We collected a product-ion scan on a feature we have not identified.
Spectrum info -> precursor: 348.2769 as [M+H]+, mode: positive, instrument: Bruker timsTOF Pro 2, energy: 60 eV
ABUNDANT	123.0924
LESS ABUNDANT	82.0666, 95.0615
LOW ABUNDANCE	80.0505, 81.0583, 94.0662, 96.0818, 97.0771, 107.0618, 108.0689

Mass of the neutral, [M+H]+ basis: 348.2769 - 1.0073 = 347.2696 Da
10 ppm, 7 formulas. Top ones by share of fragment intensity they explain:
C16H34FN5O2 -0.1 ppm, 100%
C17H38N3O2P -1.6 ppm, 20%
C18H38ClN3O -2.1 ppm, 1%
C19H33N5O +3.2 ppm, 100%
C16H37N5OS -6.5 ppm, 8%
Fragment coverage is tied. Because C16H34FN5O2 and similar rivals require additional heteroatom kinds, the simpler C19H33N5O is chosen (+3.2 ppm; RDBE 6).
Given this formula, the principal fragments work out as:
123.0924 C7H11N2+, loss of C12H23N3O
108.0689 C6H8N2+, loss of C13H26N3O
95.0615 C5H7N2+, loss of C14H27N3O
82.0666 C5H8N+, loss of C14H26N4O
Fragment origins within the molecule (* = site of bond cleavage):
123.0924 *Cc1cn(C)nc1CC
108.0689 *c1cn(C)nc1CC
82.0666 *C1CCN(*)CC1
Taken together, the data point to CCc1nn(C)cc1CN1CCC(NC(=O)NC2CCCCC2)CC1 (C19H33N5O).
